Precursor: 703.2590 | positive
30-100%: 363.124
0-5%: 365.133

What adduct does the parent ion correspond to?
[2M+Na]+
Neutral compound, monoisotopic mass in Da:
340.1336
Molecular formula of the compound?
C18H17FN4O2
MS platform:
Bruker timsTOF Pro 2
Energy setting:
20/40/60 eV combined
CCS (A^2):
260.5
